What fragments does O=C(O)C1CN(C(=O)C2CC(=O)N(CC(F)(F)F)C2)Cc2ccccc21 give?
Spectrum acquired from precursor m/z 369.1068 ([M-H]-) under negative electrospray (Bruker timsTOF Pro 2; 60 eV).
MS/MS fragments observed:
266.0022  0.02
214.0799  0.17
196.0752  0.29 C13H10NO-
171.0806  1.00 C12H11O-
158.0608  0.42 C10H8NO-
152.0146  0.44
130.0679  0.30 C6H9FNO-
130.0644  0.11 C9H8N-
126.0330  0.10 C9H4N-
103.9964  0.63
97.0285  0.32 C5H5O2-
96.0236  0.33
96.0089  0.88 C4H2NO2-
Ion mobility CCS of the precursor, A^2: 250.2
